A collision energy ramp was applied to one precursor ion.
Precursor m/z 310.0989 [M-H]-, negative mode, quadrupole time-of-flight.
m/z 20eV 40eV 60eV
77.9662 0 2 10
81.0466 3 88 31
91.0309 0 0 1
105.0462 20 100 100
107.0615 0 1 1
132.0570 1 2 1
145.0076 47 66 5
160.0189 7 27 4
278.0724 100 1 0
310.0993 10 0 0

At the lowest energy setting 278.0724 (C11H12N5O2S-) is the base peak; at the highest, 105.0462 (C6H5N2-) is.
Formula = C12H17N5O3S
Smiles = COC1CC(c2ncc[nH]2)N(S(=O)(=O)c2ccnn2C)C1
Name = 5-{[(4R)-2-(1H-imidazol-2-yl)-4-methoxypyrrolidin-1-yl]sulfonyl}-1-methyl-1H-pyrazole
